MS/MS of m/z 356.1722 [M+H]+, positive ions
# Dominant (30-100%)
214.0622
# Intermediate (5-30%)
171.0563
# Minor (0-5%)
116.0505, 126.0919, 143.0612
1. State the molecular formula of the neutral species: C18H21N5O3
2. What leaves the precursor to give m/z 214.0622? C7H14N2O
3. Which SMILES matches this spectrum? CN1CCOC2CN(C(=O)c3cc(C(N)=O)n(-c4ccccc4)n3)CC21
4. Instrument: Bruker timsTOF Pro 2
5. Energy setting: 40 eV
6. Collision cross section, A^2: 216.3
